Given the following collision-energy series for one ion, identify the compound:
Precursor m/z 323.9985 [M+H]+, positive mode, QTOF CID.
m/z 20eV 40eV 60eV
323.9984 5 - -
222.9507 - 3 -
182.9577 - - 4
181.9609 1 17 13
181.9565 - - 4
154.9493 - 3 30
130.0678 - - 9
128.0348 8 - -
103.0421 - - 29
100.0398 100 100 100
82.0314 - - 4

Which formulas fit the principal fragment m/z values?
154.9493 C6H4Br+, 100.0398 C4H6NO2+
Which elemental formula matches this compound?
C12H10BrN3O3
Structure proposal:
O=C1OCCN1Cc1nc(-c2cccc(Br)c2)no1
Chemical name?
3-{[3-(3-bromophenyl)-1,2,4-oxadiazol-5-yl]methyl}-1,3-oxazolidin-2-one
